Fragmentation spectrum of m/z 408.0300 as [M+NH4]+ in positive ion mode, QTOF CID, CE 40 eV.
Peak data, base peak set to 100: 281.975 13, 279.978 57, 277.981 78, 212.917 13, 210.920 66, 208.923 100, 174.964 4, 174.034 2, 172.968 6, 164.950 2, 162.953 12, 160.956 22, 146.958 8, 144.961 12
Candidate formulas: C13H12Cl2N4O4S (+1.4 ppm), C13H9Cl2FN4O5 (+7.1 ppm), C12H17ClFO5PS2 (+8.8 ppm), C19H9F3O2S2 (-8.8 ppm), C12H9F2N4O5PS (-9.6 ppm); 228 CHNOPSFCl formulas within 10 ppm. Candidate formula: C13H12Cl2N4O4S. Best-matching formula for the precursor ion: C13H16Cl2N5O4S+. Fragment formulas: 277.981 C10H10Cl2NO2S+; 208.923 C6H3Cl2O2S+. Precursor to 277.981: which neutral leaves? C3H6N4O2. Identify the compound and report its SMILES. NC(=O)c1noc(C2CCCN2S(=O)(=O)c2c(Cl)cccc2Cl)n1.
